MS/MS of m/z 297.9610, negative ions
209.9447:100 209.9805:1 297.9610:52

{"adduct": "[M-H]-", "candidate_formulas": "C9H3ClFN5O2S (+0.9 ppm), C8H10ClNO5S2 (-2.1 ppm), C7H8ClFN3O3PS (-4.6 ppm); 20 CHNOPSFCl formulas within 5 ppm", "formula": "C8H10ClNO5S2", "fragments": "209.9447 C5H5ClNO2S2-", "groups": "carboxylic acid; alcohol; sulfonamide; thiophene; aryl chloride", "smiles": "Cc1cc(S(=O)(=O)NCC(O)C(=O)O)sc1Cl", "instrument": "Orbitrap ID-X", "collision_energy": "NCE 20%"}
